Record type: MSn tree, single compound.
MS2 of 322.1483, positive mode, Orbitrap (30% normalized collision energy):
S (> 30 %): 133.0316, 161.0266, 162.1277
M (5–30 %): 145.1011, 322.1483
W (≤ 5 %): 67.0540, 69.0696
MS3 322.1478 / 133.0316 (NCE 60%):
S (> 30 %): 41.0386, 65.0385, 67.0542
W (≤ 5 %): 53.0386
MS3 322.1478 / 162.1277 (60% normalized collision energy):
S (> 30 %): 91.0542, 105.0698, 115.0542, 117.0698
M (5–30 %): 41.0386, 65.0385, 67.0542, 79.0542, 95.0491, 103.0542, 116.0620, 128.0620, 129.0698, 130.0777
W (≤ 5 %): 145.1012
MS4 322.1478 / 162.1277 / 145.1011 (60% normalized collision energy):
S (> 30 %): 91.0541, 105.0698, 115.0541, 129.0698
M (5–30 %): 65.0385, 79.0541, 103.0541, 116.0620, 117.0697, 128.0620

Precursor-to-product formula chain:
C17H24NO3S+, minus C12H15NO gives C5H9O2S+
C17H24NO3S+, minus C6H8O3S gives C11H16N+, minus H3N gives C11H13+
adduct	[M+H]+
formula	C17H23NO3S
smiles	CC1(C)c2ccccc2CCN1C(=O)C1CCS(=O)(=O)CC1
